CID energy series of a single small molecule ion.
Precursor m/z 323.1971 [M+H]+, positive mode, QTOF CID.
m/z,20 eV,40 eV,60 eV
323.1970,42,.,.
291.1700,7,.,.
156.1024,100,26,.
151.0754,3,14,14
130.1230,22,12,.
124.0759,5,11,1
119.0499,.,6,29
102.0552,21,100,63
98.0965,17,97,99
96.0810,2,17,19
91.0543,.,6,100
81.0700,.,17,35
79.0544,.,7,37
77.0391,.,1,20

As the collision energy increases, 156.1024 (C8H14NO2+) gives way to 91.0543 (C7H7+) as the dominant ion.
{"fragments": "156.1024 C8H14NO2+; 151.0754 C9H11O2+; 130.1230 C7H16NO+; 124.0759 C7H10NO+; 119.0499 C8H7O+; 98.0965 C6H12N+; 96.0810 C6H10N+; 91.0543 C7H7+", "formula": "C17H26N2O4", "smiles": "c1cc(O)c(OC)cc1CCNC(=O)N1CCCC(OC)CC1"}
